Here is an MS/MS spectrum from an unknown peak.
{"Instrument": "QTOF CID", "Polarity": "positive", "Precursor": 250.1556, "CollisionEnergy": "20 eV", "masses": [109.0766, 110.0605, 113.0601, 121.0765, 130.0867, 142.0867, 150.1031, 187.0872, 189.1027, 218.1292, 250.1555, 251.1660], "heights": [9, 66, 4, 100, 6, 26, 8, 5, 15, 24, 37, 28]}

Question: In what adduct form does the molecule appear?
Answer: [M+H]+
Question: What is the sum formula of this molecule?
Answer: C13H19N3O2
Question: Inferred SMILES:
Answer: C(=O)(Nc1cccc(C)n1)C1(COC)CCNC1
